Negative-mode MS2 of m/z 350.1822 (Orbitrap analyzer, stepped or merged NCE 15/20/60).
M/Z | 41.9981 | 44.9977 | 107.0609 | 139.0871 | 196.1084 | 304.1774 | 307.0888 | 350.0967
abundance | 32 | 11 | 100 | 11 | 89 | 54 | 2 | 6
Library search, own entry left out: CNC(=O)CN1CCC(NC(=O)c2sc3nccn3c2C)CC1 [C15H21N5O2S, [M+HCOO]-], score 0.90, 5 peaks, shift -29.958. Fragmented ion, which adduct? [M+HCOO]-. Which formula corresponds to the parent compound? C15H23N5O2. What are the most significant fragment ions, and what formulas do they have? 304.1774 C15H22N5O2-, 196.1084 C9H14N3O2-, 139.0871 C7H11N2O-, 107.0609 C6H7N2-, 41.9981 CNO-. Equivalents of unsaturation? 7. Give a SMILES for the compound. CNC(=O)CN1CCC(NC(=O)Nc2ccnc(C)c2)CC1.
